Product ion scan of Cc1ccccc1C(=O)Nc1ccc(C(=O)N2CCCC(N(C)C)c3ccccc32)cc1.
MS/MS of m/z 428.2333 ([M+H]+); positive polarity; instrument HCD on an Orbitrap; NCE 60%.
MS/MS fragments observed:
91.0543 44 C7H7+
109.0650 22
119.0493 999 C8H7O+
121.0286 63
144.0812 25 C10H10N+
238.0876 42 C15H12NO2+
